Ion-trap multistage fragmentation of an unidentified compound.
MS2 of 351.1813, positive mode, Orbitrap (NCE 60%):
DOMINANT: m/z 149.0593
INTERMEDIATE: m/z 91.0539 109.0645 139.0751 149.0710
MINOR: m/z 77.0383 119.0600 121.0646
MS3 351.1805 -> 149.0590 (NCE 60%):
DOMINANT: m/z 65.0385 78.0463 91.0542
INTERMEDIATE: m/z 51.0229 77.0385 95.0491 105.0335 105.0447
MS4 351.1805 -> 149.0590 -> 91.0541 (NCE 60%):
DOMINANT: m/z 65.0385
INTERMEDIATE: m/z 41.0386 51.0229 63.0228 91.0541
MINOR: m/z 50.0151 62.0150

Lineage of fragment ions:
C20H23N4O2+ -(C11H14N4)-> C9H9O2+ -(C2H2O2)-> C7H7+
1. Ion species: [M+H]+
2. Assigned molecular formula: C20H22N4O2
3. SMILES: COc1cc(C(=O)N2CCC(c3nc4cccnc4n3C)C2)ccc1C
4. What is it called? 1-(3-METHOXY-4-METHYLBENZOYL)-3-{3-METHYL-3H-IMIDAZO[4,5-B]PYRIDIN-2-YL}PYRROLIDINE
